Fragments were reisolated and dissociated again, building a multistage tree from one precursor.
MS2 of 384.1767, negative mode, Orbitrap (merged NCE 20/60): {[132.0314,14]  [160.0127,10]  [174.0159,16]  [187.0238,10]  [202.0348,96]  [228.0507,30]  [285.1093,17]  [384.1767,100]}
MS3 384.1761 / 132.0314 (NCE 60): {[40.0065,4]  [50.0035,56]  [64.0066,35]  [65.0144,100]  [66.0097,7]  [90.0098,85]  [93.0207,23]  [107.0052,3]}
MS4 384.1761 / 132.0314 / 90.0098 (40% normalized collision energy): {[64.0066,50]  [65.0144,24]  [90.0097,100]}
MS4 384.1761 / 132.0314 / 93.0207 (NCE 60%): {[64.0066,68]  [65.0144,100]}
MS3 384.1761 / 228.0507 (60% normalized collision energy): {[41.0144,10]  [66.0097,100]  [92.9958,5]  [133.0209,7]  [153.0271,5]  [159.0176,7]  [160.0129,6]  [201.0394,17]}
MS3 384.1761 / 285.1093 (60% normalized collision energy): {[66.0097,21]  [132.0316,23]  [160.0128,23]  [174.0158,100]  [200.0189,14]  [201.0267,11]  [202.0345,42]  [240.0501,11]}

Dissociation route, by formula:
C16H21F3N7O-, minus C11H19F3N2O gives C5H2N5-, minus CH2N2 gives C4N3-
C16H21F3N7O-, minus C11H19F3N2O gives C5H2N5-, minus C2HN gives C3HN4-
C16H21F3N7O-, minus C8H16N2O gives C8H5F3N5-
C16H21F3N7O-, minus C5H9NO gives C11H12F3N6-
1. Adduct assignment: [M-H]-
2. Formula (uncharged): C16H22F3N7O
3. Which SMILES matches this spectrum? CCCNC(=O)CN1CCC(Nc2cc(C(F)(F)F)nc3ncnn23)CC1
